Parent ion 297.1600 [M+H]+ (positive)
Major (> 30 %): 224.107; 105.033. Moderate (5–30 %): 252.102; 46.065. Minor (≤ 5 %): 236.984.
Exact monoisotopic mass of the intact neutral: 296.1525. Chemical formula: C18H20N2O2. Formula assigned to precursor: C18H21N2O2+. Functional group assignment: amide, benzene ring. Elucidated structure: CCNC(=O)C(Cc1ccccc1)NC(=O)c1ccccc1. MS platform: Orbitrap ID-X. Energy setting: NCE 20%.
